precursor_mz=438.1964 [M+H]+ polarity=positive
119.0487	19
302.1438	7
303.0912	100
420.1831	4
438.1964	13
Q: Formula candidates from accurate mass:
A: C23H27N5O2S (+1.3 ppm), C18H28ClN9S (+3.3 ppm), C20H26ClF2N7 (-3.4 ppm), C15H32FNO12 (-4.0 ppm); 77 CHNOPSFCl formulas within 5 ppm
Q: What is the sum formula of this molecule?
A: C23H27N5O2S
Q: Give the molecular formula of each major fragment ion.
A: 303.0912 C14H15N4O2S+, 302.1438 C15H20N5S+, 119.0487 C8H7O+
Q: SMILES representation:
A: CCc1cccc(C)c1NC(=O)CSc1nnc(CNC(=O)c2cccc(C)c2)n1C
Q: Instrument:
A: Orbitrap ID-X
Q: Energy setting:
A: NCE 30%
